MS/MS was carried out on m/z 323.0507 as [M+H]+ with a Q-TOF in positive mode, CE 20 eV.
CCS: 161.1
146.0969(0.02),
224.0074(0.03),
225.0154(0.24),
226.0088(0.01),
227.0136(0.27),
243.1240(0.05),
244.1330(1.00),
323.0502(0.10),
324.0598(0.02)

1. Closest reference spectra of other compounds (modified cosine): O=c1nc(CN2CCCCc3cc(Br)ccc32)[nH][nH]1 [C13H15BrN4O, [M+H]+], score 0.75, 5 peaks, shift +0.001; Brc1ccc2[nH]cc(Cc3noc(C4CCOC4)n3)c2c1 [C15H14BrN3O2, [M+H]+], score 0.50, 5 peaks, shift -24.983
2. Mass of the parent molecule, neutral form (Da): 322.0429
3. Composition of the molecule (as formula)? C13H15BrN4O
4. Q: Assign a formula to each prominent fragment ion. 244.1330 C13H16N4O+, 243.1240 C13H15N4O+, 225.0154 C10H12BrN+
5. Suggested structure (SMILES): C1CCc2cc(C)c(Br)cc2N1Cc1nc(=O)[nH][nH]1
6. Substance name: 5-[(7-bromo-6-methyl-1,2,3,4-tetrahydroquinolin-1-yl)methyl]-2,3-dihydro-1H-1,2,4-triazol-3-one
